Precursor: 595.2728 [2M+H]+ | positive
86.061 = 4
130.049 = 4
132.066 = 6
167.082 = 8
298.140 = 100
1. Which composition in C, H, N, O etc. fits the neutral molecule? C13H19N3O5
2. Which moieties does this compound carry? carboxylic acid; urea; morpholine
3. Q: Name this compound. 4-[(5-tert-butyl-1,2-oxazol-3-yl)carbamoyl]morpholine-2-carboxylic acid
4. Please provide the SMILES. CC(C)(C)c1cc(NC(=O)N2CCOC(C(=O)O)C2)no1
5. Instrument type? Bruker timsTOF Pro 2
6. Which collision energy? stepped 20/40/60 eV
7. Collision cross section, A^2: 231.8
